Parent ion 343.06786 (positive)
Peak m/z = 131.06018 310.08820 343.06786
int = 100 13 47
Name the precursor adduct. [M+H]+
Proposed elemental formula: C16H14N4OS2
Report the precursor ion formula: C16H15N4OS2+
SMILES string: Cc1cc2c(=O)n(C)c(SCc3nc4ccccc4[nH]3)nc2s1
MS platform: Orbitrap ID-X
Which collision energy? NCE 20%
